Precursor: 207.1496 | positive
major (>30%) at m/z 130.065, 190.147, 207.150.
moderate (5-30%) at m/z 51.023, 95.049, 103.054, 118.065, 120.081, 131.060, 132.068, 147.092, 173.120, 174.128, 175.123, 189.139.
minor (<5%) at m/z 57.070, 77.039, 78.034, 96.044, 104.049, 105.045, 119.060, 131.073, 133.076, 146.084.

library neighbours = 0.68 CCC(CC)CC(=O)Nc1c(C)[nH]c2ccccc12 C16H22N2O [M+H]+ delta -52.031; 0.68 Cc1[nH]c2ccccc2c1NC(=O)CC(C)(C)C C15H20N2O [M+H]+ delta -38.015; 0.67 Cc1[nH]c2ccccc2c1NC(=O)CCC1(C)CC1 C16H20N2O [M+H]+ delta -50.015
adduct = [M+H]+
neutral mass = 206.1419
formula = C12H18N2O
class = Benzene and substituted derivatives / Toluenes
smiles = N(O)C=Nc1ccc(CCCC)cc1C
instrument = Orbitrap ID-X, MSn scans merged into one pseudo-MS2
collision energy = NCE 20/30/40/45/60 merged
